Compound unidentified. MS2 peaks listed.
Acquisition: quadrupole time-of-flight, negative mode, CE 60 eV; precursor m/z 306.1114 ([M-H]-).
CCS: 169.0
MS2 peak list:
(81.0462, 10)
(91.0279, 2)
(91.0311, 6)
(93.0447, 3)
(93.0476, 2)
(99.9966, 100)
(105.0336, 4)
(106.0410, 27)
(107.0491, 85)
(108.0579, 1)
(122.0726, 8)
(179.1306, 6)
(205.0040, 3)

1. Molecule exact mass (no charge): 307.1200
2. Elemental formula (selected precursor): C14H17ClN5O-
3. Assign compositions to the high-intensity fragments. 179.1306 C9H15N4-; 122.0726 C6H8N3-; 106.0410 C5H4N3-; 99.9966 C4H3ClN-; 81.0462 C4H5N2-
4. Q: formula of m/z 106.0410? C5H4N3-
5. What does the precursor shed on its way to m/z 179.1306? C5H2ClNO
6. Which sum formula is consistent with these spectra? C14H18ClN5O
7. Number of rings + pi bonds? 8
8. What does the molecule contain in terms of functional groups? amide, tertiary amine, piperazine, imidazole, aryl chloride
9. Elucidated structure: CCN1CCN(C(=O)c2cc(Cl)c[nH]2)CC1c1ncc[nH]1
